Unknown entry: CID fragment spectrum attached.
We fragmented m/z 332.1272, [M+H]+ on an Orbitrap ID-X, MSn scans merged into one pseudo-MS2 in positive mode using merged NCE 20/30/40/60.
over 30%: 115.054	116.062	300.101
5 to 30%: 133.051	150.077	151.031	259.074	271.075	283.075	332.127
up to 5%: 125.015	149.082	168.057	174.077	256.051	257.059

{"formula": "C16H18ClN5O", "smiles": "COC(C)(CNc1ncnc2c1cnn2C)c1cccc(Cl)c1"}
